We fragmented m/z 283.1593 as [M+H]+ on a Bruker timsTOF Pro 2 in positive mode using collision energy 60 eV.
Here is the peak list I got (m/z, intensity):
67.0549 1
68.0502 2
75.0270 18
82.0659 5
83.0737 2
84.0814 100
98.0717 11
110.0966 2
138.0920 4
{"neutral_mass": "282.1514", "precursor_ion": "C13H23N4OS+", "fragments": "138.0920 C8H12NO+; 98.0717 C4H8N3+; 84.0814 C5H10N+; 82.0659 C5H8N+; 75.0270 C3H7S+", "diagnostic_ions": "84.0814 = tetrahydropyridinium (piperidine type)", "formula": "C13H22N4OS", "rdbe": "5", "groups": "amide, thioether, piperidine", "smiles": "CSC(C)C(=O)N1CCCC(n2nc(C)nc2C)C1"}
